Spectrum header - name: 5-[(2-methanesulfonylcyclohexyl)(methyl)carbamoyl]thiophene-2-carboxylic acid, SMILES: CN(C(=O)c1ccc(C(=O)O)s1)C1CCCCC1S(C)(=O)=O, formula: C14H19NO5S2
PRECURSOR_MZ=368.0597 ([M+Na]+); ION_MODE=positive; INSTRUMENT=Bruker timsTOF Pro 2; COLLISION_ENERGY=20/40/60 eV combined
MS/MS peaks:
#mz  relative abundance  label
65.039  46  C5H5+
110.990  216  C5H3OS+
154.980  431  C6H3O3S+
168.011  43  C7H6NO2S+
187.026  64
245.083  42
266.084  216  C13H16NO3S+
368.060  999  C14H19NNaO5S2+
CCS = 184.7
